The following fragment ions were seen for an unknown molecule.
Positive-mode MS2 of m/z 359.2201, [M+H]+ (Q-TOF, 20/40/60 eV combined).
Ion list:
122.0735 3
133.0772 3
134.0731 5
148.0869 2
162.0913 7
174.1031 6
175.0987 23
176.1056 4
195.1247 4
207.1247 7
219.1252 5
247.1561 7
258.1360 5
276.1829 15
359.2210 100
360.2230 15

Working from [M+H]+: M = 359.2201 - 1.0073 = 358.2128 Da.
Against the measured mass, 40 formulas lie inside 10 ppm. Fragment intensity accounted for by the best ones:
C18H26N6O2 +3.1 ppm, 86%
C17H30N2O6 +6.8 ppm, 73%
C13H24F2N10 -7.0 ppm, 82%
C19H31FO5 -7.6 ppm, 58%
C16H25F3N6 +9.9 ppm, 86%
The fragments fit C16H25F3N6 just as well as C18H26N6O2, but the true formula is C18H26N6O2 (+3.1 ppm, RDBE 9).
The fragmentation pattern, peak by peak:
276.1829 C14H22N5O+, loss of C4H5NO
258.1360 C13H16N5O+, loss of C5H11NO
247.1561 C13H19N4O+, loss of C5H8N2O
219.1252 C11H15N4O+, loss of C7H12N2O
207.1247 C10H15N4O+, loss of C8H12N2O
195.1247 C9H15N4O+, loss of C9H12N2O
175.0987 C9H11N4+, loss of C9H16N2O2
174.1031 C10H12N3+, loss of C8H15N3O2
134.0731 C7H8N3+, loss of C11H19N3O2
Assigned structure Cc1cc(CNC2CCN(c3nc(C(=O)N(C)C)nc(C)c3C)C2)no1; molecular formula C18H26N6O2.
